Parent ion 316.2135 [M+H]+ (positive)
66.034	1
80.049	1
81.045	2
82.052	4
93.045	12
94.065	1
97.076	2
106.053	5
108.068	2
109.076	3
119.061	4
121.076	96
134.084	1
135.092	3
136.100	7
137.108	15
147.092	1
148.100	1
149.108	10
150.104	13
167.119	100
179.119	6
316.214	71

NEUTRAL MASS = 315.2059
FORMULA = C17H25N5O
GROUPS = secondary amine, imidazole
SMILES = CCn1ccnc1C1OCCC1CNC(C)c1nccnc1C
INSTRUMENT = Bruker timsTOF Pro 2
COLLISION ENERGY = stepped 20/40/60 eV
CCS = 175.7
